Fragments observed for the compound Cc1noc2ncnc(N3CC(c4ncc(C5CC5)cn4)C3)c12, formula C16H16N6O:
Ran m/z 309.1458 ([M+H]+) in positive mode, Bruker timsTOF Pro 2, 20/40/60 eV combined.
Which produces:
67.054	6
79.029	4	C4H3N2+
81.045	5	C4H5N2+
82.029	4
93.045	3	C5H5N2+
94.065	5
107.024	18
109.040	13
136.051	6	C6H6N3O+
147.092	48	C9H11N2+
159.092	13	C10H11N2+
163.062	51	C7H7N4O+
186.103	3
254.140	7
282.136	6
309.147	100	C16H17N6O+
CCS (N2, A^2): 179.0
